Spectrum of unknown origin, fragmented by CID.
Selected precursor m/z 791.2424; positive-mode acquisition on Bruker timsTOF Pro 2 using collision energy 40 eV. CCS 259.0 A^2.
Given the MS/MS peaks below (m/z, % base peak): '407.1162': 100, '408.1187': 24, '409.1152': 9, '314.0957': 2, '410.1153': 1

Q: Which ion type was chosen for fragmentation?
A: [2M+Na]+
Q: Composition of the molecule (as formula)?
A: C19H20N4O3S
Q: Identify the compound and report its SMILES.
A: Cc1ccc(-c2nc(C(=O)N3CCC(NC(=O)c4ccc[nH]4)CC3)cs2)o1
